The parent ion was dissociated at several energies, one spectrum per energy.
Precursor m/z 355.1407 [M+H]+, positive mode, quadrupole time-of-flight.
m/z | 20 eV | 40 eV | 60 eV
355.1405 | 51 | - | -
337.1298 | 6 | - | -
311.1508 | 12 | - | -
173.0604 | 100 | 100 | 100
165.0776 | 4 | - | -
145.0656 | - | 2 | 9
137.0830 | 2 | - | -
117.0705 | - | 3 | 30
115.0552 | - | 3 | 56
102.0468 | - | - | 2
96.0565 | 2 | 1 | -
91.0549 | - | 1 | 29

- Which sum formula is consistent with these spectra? C18H18N4O4
- Proposed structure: Cc1cc2occ(C(=O)N3Cc4nnc(C)n4CC3C(=O)O)c2cc1C
